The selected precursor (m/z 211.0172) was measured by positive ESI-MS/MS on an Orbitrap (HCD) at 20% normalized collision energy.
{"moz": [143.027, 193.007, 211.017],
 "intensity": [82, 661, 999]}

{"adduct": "[M+H]+", "neutral_mass": "210.0099", "formula": "C8H6N2O3S", "fragments": "193.007 C8H5N2O2S+", "groups": "carboxylic acid; thiazole; pyrimidine", "smiles": "n12c(C)csc1ncc(C(=O)O)c2=O"}
